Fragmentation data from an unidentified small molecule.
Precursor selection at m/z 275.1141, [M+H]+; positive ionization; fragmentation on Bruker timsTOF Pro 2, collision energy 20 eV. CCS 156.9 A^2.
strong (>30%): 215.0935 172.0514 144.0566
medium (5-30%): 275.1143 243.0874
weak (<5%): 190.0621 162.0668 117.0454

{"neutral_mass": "274.1066", "formula": "C13H14N4O3", "rdbe": "9", "groups": "ester; amide; methoxy; pyridine; pyrazole", "smiles": "COC(=O)CN(C)C(=O)c1cccc(-n2cccn2)n1"}
